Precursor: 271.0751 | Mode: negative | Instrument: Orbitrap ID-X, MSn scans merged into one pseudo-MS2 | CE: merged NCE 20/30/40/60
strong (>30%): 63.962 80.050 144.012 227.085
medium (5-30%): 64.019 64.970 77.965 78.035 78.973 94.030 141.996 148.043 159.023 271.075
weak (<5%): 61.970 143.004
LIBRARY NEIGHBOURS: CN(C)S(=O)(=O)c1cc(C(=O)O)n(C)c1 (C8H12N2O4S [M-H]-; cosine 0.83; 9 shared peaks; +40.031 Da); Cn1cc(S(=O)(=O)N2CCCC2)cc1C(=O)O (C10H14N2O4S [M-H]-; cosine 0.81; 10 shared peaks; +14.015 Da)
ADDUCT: [M-H]-
FORMULA: C11H16N2O4S
PRECURSOR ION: C11H15N2O4S-
FRAGMENTS: 227.085 C10H15N2O2S-, 159.023 C5H7N2O2S-, 144.012 C5H6NO2S-, 80.050 C5H6N-, 63.962 O2S-
NEUTRAL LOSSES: CO2 (carbon dioxide) to 227.085
SMILES: c1c(S(=O)(=O)N2CCCCC2)cc(C(=O)O)n1C
